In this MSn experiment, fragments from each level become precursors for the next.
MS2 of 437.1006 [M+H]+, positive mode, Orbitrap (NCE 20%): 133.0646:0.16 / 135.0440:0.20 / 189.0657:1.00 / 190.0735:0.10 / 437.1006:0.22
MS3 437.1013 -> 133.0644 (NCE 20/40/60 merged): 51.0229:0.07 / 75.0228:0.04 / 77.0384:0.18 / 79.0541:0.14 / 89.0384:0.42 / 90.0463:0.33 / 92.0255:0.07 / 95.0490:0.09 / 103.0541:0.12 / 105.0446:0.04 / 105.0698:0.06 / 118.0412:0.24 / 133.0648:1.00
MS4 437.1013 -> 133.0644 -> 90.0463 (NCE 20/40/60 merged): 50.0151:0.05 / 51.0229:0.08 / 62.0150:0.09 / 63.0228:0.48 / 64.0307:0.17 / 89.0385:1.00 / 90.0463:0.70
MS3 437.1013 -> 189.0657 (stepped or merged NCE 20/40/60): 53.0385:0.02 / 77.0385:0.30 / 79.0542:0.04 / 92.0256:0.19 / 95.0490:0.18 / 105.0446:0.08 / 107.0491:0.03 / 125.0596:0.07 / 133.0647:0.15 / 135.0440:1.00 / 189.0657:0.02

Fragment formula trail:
C22H18ClN4O4+ -(C12H9ClN2O2)-> C10H9N2O2+
- Composition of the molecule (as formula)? C22H17ClN4O4
- Identified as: 2-CHLORO-N-(4-{[5-(4-METHOXYPHENYL)-1,3,4-OXADIAZOL-2-YL]METHOXY}PHENYL)PYRIDINE-3-CARBOXAMIDE
- Annotation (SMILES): c1(Cl)ncccc1C(=O)Nc1ccc(OCc2nnc(-c3ccc(OC)cc3)o2)cc1
